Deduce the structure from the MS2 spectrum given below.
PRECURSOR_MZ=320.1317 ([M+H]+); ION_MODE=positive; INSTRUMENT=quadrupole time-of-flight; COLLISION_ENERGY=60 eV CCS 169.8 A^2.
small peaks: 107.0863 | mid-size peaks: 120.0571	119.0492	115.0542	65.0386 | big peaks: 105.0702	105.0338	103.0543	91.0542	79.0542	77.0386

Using [M+H]+, the arithmetic 320.1317 - 1.0073 gives 319.1244 Da for M.
Of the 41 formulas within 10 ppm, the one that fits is C17H21NO3S (+0.7 ppm, RDBE 8).
Consistent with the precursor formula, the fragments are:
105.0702 C8H9+, loss of C9H13NO3S
103.0543 C8H7+, loss of C9H15NO3S
91.0542 C7H7+, loss of C10H15NO3S; benzyl/tropylium
79.0542 C6H7+, loss of C11H15NO3S
77.0386 C6H5+, loss of C11H17NO3S; phenyl
Conclusion: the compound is COc1ccc(S(=O)(=O)NCCc2ccccc2)c(C)c1C, formula C17H21NO3S.
